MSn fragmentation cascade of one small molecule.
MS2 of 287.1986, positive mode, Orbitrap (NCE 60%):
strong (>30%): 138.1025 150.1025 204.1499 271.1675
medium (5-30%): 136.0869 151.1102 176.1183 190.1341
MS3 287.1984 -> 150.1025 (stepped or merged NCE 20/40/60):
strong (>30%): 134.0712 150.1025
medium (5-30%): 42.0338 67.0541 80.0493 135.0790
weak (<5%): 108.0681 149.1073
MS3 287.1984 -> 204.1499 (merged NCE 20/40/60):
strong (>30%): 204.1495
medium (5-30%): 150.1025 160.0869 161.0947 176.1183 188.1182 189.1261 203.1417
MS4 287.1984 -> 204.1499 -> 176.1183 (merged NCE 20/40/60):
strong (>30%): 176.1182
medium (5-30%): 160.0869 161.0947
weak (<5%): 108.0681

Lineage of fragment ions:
C15H23N6+ -(C7H11N3)-> C8H12N3+
C15H23N6+ -(C3H5N3)-> C12H18N3+ -(C2H4)-> C10H14N3+
adduct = [M+H]+
formula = C15H22N6
smiles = C1CCN(c2cc(C(C)C)ncn2)CC1c1n[nH]c(C)n1
